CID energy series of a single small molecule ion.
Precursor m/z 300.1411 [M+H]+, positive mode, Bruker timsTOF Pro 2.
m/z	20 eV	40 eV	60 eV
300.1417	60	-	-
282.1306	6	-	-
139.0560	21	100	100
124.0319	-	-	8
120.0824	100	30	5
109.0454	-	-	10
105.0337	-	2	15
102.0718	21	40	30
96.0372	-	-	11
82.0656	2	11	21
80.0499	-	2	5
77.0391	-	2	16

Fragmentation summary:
120.0824 C5H11FNO+; 105.0337 C7H5O+; 102.0718 C5H9FN+; 96.0372 C6H5F+; 82.0656 C5H8N+; 77.0391 C6H5+
Molecular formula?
C15H19F2NO3
SMILES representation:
COc1ccc(CCC(=O)N2CC(F)CC2CO)cc1F
